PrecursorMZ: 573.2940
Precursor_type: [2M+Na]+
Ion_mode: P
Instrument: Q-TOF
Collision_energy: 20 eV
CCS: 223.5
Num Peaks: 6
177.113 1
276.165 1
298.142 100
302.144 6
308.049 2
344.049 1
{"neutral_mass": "275.1521", "formula": "C16H21NO3"}
